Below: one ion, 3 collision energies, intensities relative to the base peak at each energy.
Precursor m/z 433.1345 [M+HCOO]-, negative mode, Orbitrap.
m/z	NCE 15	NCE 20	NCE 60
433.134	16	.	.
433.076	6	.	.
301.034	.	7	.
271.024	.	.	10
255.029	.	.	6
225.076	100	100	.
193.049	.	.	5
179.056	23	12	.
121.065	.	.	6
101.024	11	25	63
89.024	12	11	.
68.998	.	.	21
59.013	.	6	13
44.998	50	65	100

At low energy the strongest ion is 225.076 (C11H13O5-), but at high energy 44.998 (CHO2-) outgrows it.
FORMULA	C17H24O10
CLASS	Lipids and lipid-like molecules > Prenol lipids > Terpene glycosides
NP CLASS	Terpenoids > Monoterpenoids
SMILES	COC(=O)C1=COC(OC2OC(CO)C(O)C(O)C2O)C2C(C)CC(=O)C12
NAME	Verbenalin
